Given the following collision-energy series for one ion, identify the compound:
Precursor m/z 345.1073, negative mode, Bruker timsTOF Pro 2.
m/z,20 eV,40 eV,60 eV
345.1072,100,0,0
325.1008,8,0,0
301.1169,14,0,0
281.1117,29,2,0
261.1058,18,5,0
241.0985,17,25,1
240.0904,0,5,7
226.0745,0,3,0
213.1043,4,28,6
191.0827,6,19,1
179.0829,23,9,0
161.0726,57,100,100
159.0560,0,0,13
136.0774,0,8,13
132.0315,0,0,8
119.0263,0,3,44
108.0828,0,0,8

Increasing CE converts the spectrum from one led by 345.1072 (C15H16F3N2O4-) to one led by 161.0726 (C9H9N2O-).
Q: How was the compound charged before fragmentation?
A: [M-H]-
Q: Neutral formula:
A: C15H17F3N2O4
Q: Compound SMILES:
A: CC(C)c1cc(C(=O)N2CC(C(=O)O)C(C(F)(F)F)C2)cc(O)n1
